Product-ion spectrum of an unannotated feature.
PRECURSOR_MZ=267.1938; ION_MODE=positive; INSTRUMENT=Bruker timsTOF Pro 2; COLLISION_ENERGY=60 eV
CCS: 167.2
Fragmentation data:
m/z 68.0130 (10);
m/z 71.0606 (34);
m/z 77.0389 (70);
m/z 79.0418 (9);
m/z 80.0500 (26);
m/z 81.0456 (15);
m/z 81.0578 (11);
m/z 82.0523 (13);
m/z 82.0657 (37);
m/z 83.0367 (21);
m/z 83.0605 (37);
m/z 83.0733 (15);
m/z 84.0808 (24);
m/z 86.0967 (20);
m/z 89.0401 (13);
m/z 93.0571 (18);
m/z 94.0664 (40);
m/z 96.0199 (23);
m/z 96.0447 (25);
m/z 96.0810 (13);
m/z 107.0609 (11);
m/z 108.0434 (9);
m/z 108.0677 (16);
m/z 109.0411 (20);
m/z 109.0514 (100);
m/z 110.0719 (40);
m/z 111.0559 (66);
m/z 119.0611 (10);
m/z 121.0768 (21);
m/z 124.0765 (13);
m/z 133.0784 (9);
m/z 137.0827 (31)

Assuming [M+H]+, subtracting the adduct gives 267.1938 - 1.0073 = 266.1865 Da for the neutral.
The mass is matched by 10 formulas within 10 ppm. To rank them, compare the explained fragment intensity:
C12H22N6O +3.8 ppm, 98%
C11H26N2O5 +8.8 ppm, 22%
C9H23FN6O2 -0.5 ppm, 17%
C10H27N4O2P -2.4 ppm, 15%
C9H26N6OS -8.9 ppm, 11%
Top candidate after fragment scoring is C12H22N6O at +3.8 ppm with RDBE 5.
The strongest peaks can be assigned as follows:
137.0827 C6H9N4+, loss of C6H14N2O
111.0559 C5H7N2O+, loss of C7H16N4
109.0514 C4H5N4+, loss of C8H18N2O
96.0447 C5H6NO+, loss of C7H17N5
94.0664 C6H8N+, loss of C6H15N5O
83.0605 C4H7N2+, loss of C8H16N4O
82.0657 C5H8N+, loss of C7H15N5O
80.0500 C5H6N+, loss of C7H17N5O
77.0389 C6H5+, loss of C6H18N6O
Pieces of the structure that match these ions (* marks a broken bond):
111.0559 *C(=O)NCC(*)N(C)C
109.0514 *c1cn(CCN)nn1
83.0605 *NCC(*)N(C)C
Answer: 1-(2-aminoethyl)-N-[2-cyclopropyl-2-(dimethylamino)ethyl]-1H-1,2,3-triazole-4-carboxamide; C12H22N6O; N(CC(C1CC1)N(C)C)C(=O)c1cn(CCN)nn1
